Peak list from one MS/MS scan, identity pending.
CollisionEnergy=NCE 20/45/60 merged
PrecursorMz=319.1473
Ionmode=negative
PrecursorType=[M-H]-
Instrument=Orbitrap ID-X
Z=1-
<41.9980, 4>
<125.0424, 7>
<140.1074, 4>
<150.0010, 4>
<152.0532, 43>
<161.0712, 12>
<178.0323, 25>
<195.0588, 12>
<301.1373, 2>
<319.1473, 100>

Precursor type [M-H]-; M(neutral) = 319.1473 + 1.0073 = 320.1546 Da.
How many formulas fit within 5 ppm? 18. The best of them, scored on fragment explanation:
C10H21FN8OS +0.8 ppm, 98%
C12H25ClN6S -1.3 ppm, 55%
C17H24N2O2S -4.0 ppm, 100%
Top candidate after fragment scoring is C17H24N2O2S at -4.0 ppm with RDBE 7.
What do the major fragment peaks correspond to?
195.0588 C9H11N2OS-, loss of C8H12O
178.0323 C9H8NOS-, loss of C8H15NO
152.0532 C8H10NS-, loss of C9H13NO2
150.0010 C7H4NOS-, loss of C10H19NO
41.9980 CNO-, loss of C16H23NOS; cyanate
Here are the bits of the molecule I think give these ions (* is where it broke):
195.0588 *Nc1sc2c(c1C(N)=O)CCCC2
178.0323 *c1sc2c(c1C(N)=O)CCCC2
152.0532 *Nc1sc2c(c1*)CCCC2
Final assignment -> 2-[(3-cyclopentylpropanoyl)amino]-4,5,6,7-tetrahydro-1-benzothiophene-3-carboxamide, C17H24N2O2S, NC(=O)c1c(NC(=O)CCC2CCCC2)sc2c1CCCC2
